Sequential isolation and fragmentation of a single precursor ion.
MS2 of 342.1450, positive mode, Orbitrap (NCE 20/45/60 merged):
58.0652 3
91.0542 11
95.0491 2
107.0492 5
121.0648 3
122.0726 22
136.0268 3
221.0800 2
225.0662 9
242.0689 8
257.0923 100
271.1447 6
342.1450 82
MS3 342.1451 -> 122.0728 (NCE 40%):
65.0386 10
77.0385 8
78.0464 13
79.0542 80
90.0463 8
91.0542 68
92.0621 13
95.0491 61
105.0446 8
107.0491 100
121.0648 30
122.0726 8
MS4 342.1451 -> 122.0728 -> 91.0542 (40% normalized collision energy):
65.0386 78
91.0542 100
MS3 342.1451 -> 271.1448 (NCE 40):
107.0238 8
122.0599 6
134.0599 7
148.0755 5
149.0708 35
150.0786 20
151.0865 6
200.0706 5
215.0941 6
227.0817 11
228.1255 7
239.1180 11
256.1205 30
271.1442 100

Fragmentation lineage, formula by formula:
C18H20N3O4+ -(C10H10N3O3)-> C8H10O+ -(CH3O)-> C7H7+
C18H20N3O4+ -(C2HNO2)-> C16H19N2O2+
Note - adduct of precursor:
[M+H]+
Suggest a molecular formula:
C18H19N3O4
What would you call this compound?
AUT1
Identify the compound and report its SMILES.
CCC1NC(=O)N(c2ccc(Oc3ccc(C)c(OC)c3)nc2)C1=O
